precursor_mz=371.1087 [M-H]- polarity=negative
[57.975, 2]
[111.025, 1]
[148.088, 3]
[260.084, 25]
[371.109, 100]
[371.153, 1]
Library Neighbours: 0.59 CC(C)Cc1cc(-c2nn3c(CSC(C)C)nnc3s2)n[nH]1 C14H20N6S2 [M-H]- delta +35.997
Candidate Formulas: C14H15F3N6O3 (+0.5 ppm), C17H17FN6OS (-2.4 ppm), C18H23Cl2FN2O (-3.1 ppm), C13H20ClF3N4O3 (-4.4 ppm); 62 CHNOPSFCl formulas within 5 ppm
Formula: C17H17FN6OS
Groups: benzene ring, pyrazole, aryl fluoride
Smiles: CC(C)Cc1cc(-c2nn3c(COc4ccc(F)cc4)nnc3s2)n[nH]1
Instrument: Orbitrap ID-X
Collision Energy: NCE 20
